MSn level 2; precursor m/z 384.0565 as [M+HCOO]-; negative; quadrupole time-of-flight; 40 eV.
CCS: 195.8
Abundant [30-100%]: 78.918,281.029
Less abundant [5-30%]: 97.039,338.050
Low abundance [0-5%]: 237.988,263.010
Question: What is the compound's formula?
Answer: C14H18BrN3O2
Question: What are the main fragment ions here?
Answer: 338.050 C14H17BrN3O2-; 281.029 C12H14BrN2O-; 97.039 C4H5N2O-; 78.918 Br-
Question: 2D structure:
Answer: CCc1ccc(Br)cc1C(=O)N1CC(NC(=O)NC)C1
Question: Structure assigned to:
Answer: 1-[1-(5-bromo-2-ethylbenzoyl)azetidin-3-yl]-3-methylurea
